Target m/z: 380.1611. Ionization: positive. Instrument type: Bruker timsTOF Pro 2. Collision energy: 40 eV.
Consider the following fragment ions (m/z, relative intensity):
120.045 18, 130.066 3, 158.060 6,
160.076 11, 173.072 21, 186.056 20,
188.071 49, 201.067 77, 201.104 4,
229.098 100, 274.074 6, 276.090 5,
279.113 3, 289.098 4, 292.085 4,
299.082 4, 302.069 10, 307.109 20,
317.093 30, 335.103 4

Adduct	[M+H]+
Formula	C21H21N3O4
Groups	amide, lactam, methoxy, benzene ring
Smiles	CCN1C(=O)c2ccccc2N2C(=O)CCC12C(=O)Nc1cccc(OC)c1
